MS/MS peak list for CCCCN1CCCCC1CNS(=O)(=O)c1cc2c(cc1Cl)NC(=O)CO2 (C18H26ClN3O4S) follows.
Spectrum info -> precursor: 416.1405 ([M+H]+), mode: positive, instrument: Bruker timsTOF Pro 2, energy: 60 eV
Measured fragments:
81.070:18[C6H9+] 84.081:34[C5H10N+] 98.097:88[C6H12N+] 100.113:31[C6H14N+] 112.112:41[C7H14N+] 140.144:100[C9H18N+] 154.160:48[C10H20N+] 182.001:34
CCS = 197.4
